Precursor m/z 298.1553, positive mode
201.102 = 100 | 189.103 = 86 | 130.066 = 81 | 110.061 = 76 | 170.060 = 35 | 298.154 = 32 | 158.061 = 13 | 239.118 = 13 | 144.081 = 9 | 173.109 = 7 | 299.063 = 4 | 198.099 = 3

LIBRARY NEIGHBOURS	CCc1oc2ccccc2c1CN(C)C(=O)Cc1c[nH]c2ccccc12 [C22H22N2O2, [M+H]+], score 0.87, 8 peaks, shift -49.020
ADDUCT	[M+H]+
FORMULA	C17H19N3O2
DIAGNOSTIC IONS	130.066 = indolylmethyl (quinolinium)
GROUPS	amide, benzene ring, indole
NAME	N-[(3,5-dimethyl-1,2-oxazol-4-yl)methyl]-2-(1H-indol-3-yl)-N-methylacetamide
SMILES	Cc1noc(C)c1CN(C)C(=O)Cc1c[nH]c2ccccc12
INSTRUMENT	Bruker timsTOF Pro 2
COLLISION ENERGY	20 eV
CCS	239.2
